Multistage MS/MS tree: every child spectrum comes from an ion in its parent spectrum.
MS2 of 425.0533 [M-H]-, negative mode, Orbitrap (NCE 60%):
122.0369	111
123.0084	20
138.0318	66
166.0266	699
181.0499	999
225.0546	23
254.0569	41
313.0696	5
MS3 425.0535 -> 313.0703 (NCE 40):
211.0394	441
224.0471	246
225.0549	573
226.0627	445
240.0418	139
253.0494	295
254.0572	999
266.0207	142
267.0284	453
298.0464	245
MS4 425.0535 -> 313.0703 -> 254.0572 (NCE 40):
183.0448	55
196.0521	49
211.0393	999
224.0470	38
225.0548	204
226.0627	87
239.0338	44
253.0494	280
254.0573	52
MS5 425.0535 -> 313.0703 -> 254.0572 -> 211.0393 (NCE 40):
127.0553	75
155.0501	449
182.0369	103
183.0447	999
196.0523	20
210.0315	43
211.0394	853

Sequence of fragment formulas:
C18H17O10S- -(CH4O4S)-> C17H13O6-
Composition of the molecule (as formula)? C18H18O10S
Chemical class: Benzene and substituted derivatives / Benzophenones
Please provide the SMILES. C(=O)(c1c(O)cc(C)cc1OC)c1c(OC)cc(OS(=O)(=O)O)cc1C(=O)OC
